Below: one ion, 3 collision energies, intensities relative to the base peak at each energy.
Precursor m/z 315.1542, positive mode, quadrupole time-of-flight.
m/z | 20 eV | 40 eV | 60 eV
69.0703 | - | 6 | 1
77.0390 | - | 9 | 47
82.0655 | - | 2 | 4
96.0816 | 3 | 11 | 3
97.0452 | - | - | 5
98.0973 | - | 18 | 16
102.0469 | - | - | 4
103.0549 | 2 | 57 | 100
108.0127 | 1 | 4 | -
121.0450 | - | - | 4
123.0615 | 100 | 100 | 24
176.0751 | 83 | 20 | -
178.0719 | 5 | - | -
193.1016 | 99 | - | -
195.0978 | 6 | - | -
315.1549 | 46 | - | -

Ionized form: [M+H]+
Give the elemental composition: C15H23FN2O2S
Any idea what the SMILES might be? CC(NC1CCN(S(C)(=O)=O)CC1C)c1cccc(F)c1
